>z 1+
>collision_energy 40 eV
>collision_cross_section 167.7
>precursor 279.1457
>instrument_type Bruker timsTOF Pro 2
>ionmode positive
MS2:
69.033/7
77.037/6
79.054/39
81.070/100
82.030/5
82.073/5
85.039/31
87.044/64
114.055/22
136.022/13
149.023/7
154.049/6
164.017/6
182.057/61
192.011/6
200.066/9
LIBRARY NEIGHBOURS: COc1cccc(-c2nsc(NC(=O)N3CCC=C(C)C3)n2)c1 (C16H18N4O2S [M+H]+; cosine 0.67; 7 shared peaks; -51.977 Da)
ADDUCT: [M+H]+
NEUTRAL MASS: 278.1379
FORMULA: C13H18N4O3
SMILES: n1(C2COCC2O)cc(C(=O)NC2(C)CC=CC2)nn1
